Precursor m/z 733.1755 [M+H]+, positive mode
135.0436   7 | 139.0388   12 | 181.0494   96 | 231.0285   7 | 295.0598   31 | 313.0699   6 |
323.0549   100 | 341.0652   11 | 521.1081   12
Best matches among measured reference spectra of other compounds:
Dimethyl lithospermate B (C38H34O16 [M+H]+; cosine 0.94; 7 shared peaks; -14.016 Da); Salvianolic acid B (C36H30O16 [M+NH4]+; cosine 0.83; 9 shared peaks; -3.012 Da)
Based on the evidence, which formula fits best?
C37H32O16
Fragmentation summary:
521.1081 C27H21O11+, 323.0549 C18H11O6+, 295.0598 C17H11O5+, 181.0494 C9H9O4+, 139.0388 C7H7O3+
To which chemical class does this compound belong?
Phenylpropanoids and polyketides > 2-arylbenzofuran flavonoids
Deduced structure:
COC(=O)C(Cc1ccc(O)c(O)c1)OC(=O)C1c2c(C=CC(=O)OC(Cc3ccc(O)c(O)c3)C(=O)O)ccc(O)c2OC1c1ccc(O)c(O)c1
Proposed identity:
9''-Methyl salvianolate B
MS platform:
Orbitrap ID-X
Which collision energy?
20% (normalized)
